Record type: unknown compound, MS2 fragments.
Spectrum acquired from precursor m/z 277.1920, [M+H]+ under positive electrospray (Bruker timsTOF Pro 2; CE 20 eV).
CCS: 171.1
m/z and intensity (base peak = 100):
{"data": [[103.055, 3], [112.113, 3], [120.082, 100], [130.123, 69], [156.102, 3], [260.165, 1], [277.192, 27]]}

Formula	C16H24N2O2
Smiles	CCC1CN(C(=O)C(N)Cc2ccccc2)CC(C)O1
